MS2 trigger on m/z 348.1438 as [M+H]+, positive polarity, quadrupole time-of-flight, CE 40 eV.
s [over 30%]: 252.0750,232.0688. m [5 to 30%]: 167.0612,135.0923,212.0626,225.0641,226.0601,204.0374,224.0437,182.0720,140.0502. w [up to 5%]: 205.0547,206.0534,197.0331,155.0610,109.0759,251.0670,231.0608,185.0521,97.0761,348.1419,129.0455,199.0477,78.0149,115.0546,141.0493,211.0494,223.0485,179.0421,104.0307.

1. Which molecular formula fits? C17H16F3N5
2. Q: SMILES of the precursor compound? Cc1cc(C)n(C2CN(c3nc(C(F)(F)F)nc4ccccc34)C2)n1
